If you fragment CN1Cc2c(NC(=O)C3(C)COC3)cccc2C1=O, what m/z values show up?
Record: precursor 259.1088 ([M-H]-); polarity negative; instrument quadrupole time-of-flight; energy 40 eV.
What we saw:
116.051 28 C8H6N-
130.067 7 C9H8N-
141.058 8
142.066 100 C10H8N-
157.054 16 C10H7NO-
160.064 9 C9H8N2O-
161.070 8 C9H9N2O-
172.076 58 C11H10NO-
173.073 47 C10H9N2O-
187.050 22 C10H7N2O2-
199.089 17 C12H11N2O-
229.098 63 C13H13N2O2-
CCS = 163.2
